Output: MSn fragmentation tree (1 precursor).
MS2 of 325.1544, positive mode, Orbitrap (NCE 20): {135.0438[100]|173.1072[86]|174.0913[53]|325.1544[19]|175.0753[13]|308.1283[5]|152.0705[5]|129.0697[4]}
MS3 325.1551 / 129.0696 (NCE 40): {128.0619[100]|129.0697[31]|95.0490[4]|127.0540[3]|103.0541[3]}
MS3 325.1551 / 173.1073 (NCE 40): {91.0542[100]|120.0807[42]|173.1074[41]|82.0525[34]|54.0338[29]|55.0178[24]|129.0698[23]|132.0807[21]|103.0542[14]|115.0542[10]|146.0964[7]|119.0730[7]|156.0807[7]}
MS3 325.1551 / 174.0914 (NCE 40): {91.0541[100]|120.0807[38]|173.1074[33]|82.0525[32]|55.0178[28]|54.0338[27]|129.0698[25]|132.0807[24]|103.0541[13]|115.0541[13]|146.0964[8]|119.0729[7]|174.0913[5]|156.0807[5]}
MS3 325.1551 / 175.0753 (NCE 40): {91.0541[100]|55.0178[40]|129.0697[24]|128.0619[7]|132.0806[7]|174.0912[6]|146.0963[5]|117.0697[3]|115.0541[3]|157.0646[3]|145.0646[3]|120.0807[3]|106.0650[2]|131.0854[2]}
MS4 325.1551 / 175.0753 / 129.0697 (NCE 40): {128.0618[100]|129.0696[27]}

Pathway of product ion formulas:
C19H21N2O3+, minus C9H12N2O3 gives C10H9+
C19H21N2O3+, minus C8H8O3 gives C11H13N2+
C19H21N2O3+, minus C8H9NO2 gives C11H12NO+
C19H21N2O3+, minus C8H10N2O gives C11H11O2+, minus CH2O2 gives C10H9+
1. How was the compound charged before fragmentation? [M+H]+
2. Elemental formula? C19H20N2O3
3. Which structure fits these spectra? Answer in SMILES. COc1cccc(C(=O)NC2CCC(=O)NC2c2ccccc2)c1
